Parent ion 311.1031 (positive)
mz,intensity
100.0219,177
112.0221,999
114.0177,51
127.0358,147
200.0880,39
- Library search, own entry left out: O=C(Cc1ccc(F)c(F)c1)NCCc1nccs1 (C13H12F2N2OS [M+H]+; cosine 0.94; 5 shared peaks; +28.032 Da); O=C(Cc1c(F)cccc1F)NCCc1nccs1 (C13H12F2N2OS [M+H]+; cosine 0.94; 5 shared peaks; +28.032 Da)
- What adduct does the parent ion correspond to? [M+H]+
- what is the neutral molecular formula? C15H16F2N2OS
- Precursor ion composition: C15H17F2N2OS+
- Which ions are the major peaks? 200.0880 C10H12F2NO+, 127.0358 C7H5F2+, 112.0221 C5H6NS+, 100.0219 C4H6NS+
- Which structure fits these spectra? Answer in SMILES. CCN(CCc1nccs1)C(=O)Cc1ccc(F)c(F)c1
- MS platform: Bruker timsTOF Pro 2
- Energy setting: 40 eV
- CCS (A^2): 167.1
